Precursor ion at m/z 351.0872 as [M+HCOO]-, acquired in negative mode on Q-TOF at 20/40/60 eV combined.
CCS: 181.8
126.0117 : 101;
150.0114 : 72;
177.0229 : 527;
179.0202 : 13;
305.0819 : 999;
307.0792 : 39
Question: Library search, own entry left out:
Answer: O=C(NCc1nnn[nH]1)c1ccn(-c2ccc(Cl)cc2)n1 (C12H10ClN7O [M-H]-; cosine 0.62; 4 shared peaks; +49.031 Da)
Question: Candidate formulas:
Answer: C14H15ClN4O2 (+2.1 ppm), C12H11FN6O3 (+4.3 ppm), C7H17F2N4O5P (-4.8 ppm); 65 CHNOPSFCl formulas within 10 ppm
Question: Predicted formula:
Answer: C14H15ClN4O2
Question: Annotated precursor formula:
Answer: C15H16ClN4O4-
Question: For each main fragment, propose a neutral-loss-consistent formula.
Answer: 305.0819 C14H14ClN4O2-, 177.0229 C9H6ClN2-
Question: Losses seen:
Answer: CH2O2 (formic acid from the adduct) to 305.0819
Question: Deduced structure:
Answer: CC(=O)NCCNC(=O)c1cnn(-c2ccc(Cl)cc2)c1
